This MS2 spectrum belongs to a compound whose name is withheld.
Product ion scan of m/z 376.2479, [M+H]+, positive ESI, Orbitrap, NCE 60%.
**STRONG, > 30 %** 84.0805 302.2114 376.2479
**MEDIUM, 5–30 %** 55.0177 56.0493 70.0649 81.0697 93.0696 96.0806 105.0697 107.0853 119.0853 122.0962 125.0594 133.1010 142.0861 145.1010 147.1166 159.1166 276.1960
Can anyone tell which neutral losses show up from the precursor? C3H6O2 (C3H6O2 (methyl acetate or propionic acid)) to 302.2114. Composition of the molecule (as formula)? C22H33NO4. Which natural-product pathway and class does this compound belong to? Alkaloids; Ornithine alkaloids. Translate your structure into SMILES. CCC1C2CCCCN3C(C4CC(C)C(=O)O4)CC(C4C(C)C(=O)OC14)C23.
